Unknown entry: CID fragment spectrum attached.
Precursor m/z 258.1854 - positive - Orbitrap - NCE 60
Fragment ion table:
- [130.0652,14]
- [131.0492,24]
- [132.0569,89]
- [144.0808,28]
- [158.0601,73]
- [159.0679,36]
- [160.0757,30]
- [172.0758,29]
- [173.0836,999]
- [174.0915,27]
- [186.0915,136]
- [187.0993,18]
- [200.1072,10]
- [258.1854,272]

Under [M+H]+, neutral M equals 258.1854 - 1.0073 = 257.1781 Da.
Within 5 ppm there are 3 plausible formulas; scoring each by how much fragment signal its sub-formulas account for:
C17H23NO +0.6 ppm, 100%
C7H21F2N7O +2.2 ppm, 18%
C14H24FNO2 -3.8 ppm, 0%
The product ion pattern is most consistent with C17H23NO (mass error +0.6 ppm, RDBE 7).
What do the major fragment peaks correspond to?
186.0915 C12H12NO+, loss of C5H12
173.0836 C11H11NO+, loss of C6H13
159.0679 C10H9NO+, loss of C7H15
158.0601 C10H8NO+, loss of C7H16
Here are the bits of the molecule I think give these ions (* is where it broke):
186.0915 *CCc1cc(=O)c2ccccc2n1C
173.0836 *Cc1cc(=O)c2ccccc2n1C
159.0679 *c1cc(=O)c2ccccc2n1C
158.0601 *c1cc(=O)c2ccccc2n1C
Ontology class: Organoheterocyclic compounds > Quinolines and derivatives
Most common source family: Rutaceae
The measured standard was Schinifoline (C17H23NO), SMILES CCCCCCCc1cc(=O)c2ccccc2n1C.
